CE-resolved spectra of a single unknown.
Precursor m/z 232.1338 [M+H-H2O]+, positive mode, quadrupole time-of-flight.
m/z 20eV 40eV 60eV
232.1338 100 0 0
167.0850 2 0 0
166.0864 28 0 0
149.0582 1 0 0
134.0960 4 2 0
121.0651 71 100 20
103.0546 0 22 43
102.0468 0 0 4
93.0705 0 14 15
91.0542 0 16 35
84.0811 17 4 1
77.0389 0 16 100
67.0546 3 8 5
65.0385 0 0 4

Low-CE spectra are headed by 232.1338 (C14H18NO2+); high-CE spectra are headed by 77.0389 (C6H5+).
1. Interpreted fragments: 166.0864 C9H12NO2+; 121.0651 C8H9O+; 103.0546 C8H7+; 93.0705 C7H9+; 91.0542 C7H7+; 84.0811 C5H10N+; 77.0389 C6H5+
2. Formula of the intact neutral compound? C14H19NO3
3. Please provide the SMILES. CC(C(=O)NC1CCC(O)C1)c1cccc(O)c1
